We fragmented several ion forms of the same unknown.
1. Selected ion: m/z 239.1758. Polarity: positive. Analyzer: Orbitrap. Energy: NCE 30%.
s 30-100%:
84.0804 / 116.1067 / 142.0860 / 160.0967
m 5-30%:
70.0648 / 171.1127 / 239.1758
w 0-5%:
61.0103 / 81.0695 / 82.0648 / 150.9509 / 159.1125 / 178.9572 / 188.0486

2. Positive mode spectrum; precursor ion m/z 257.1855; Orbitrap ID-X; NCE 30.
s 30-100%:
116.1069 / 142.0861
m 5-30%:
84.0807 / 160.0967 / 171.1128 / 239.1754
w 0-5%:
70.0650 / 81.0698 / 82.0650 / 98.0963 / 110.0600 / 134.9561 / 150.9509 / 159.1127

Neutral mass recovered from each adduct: 256.1791 from 239.1758 as [M+H-H2O]+; 256.1782 from 257.1855 as [M+H]+.
Determine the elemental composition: C13H24N2O3
Q: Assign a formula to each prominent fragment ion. from the [M+H-H2O]+ precursor, 171.1127 C8H15N2O2+, 142.0860 C7H12NO2+, 116.1067 C6H14NO+, 84.0804 C5H10N+, 70.0648 C4H8N+
2D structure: COC1CCCN(C(=O)NCCC2(O)CCC2)C1
